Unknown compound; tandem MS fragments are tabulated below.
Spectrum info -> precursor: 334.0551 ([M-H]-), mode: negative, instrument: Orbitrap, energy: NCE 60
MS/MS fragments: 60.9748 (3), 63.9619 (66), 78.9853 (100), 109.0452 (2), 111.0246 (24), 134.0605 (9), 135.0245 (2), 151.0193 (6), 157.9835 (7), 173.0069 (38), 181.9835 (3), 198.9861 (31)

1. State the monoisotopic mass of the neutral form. 335.0628
2. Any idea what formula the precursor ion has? C16H13FNO4S-
3. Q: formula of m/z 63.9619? O2S-
4. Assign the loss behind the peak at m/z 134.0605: C8H5FO3S
5. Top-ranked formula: C16H14FNO4S
6. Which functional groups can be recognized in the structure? amide, sulfone, ketone, benzene ring, aryl fluoride
7. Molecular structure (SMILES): c1cc(S(=O)(=O)CC(=O)Nc2cccc(C(C)=O)c2)ccc1F
